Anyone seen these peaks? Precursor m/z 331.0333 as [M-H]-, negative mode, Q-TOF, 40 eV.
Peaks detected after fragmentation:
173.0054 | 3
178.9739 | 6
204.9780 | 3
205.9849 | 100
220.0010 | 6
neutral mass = 332.0402
candidate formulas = C21H10ClFO (+0.5 ppm), C16H7F3N2O3 (-0.9 ppm), C14H12N4O2S2 (+1.2 ppm), C15H12ClF3O3 (-6.4 ppm); 113 CHNOPSFCl formulas within 10 ppm
formula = C14H12N4O2S2
precursor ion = C14H11N4O2S2-
groups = amide; benzene ring; thiazole
smiles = CNC(=O)C1(C(=O)Nc2nc3ccc4scnc4c3s2)CC1
